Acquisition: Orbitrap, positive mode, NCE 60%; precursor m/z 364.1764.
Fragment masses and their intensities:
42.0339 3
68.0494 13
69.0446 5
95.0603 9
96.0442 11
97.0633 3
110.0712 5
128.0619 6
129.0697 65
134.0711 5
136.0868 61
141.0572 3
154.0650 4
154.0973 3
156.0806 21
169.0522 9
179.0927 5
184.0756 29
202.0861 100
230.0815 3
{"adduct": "[M+H]+", "fragments": "184.0756 C12H10NO+; 169.0522 C11H7NO+; 156.0806 C11H10N+; 136.0868 C7H10N3+; 110.0712 C5H8N3+; 96.0442 C5H6NO+; 95.0603 C5H7N2+; 68.0494 C4H6N+", "formula": "C20H21N5O2", "smiles": "Cc1cccc(Oc2ccc(C(=O)NC3CCc4nnc(C)n4C3)nc2)c1"}
